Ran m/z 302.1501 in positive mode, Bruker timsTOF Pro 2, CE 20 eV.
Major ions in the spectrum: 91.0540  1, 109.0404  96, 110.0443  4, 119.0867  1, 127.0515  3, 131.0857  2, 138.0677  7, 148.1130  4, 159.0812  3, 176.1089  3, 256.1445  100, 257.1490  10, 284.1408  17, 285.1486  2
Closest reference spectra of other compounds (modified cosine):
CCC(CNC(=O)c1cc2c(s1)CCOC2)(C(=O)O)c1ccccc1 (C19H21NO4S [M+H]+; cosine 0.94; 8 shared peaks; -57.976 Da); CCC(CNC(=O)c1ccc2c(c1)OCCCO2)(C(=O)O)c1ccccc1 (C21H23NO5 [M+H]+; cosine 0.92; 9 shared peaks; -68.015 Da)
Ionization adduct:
[M+H]+
Neutral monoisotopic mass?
301.1426
Which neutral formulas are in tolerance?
C16H19N3O3 (+0.6 ppm), C14H21F2N3S (+1.3 ppm), C10H21F2N3O5 (-7.0 ppm), C16H19F4N (-8.4 ppm), C11H25F2N3S2 (-9.9 ppm); 31 CHNOPSFCl formulas within 10 ppm
Top-ranked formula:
C16H19N3O3
Which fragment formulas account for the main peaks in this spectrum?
284.1408 C16H18N3O2+, 256.1445 C15H18N3O+, 109.0404 C5H5N2O+
Propose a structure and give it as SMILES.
CCC(CNC(=O)c1cnn(C)c1)(C(=O)O)c1ccccc1
Which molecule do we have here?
2-{[(1-methyl-1H-pyrazol-4-yl)formamido]methyl}-2-phenylbutanoic acid
